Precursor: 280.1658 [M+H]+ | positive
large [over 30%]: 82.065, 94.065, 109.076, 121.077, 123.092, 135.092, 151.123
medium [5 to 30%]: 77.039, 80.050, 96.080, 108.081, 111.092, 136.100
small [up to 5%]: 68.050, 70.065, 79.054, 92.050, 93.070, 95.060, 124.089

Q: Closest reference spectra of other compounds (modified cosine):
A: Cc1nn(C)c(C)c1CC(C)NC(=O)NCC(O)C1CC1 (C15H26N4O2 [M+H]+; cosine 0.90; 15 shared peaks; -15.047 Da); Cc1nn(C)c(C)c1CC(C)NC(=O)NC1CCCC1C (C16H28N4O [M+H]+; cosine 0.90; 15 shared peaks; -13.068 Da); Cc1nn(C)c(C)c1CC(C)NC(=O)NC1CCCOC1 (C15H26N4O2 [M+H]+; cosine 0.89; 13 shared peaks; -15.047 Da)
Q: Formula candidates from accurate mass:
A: C14H21N3O3 (+0.8 ppm), C14H21F4N (-8.9 ppm), C12H20F3N3O (+9.6 ppm); 11 CHNOPSFCl formulas within 10 ppm
Q: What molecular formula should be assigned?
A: C14H21N3O3
Q: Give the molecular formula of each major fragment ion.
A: 151.123 C9H15N2+, 136.100 C8H12N2+, 135.092 C8H11N2+, 123.092 C7H11N2+, 121.077 C7H9N2+, 109.076 C6H9N2+, 94.065 C6H8N+, 82.065 C5H8N+
Q: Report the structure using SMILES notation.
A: Cc1nn(C)c(C)c1CC(C)NC(=O)C1CC1C(=O)O
Q: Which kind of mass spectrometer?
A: Bruker timsTOF Pro 2
Q: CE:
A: 60 eV
Q: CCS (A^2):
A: 155.6
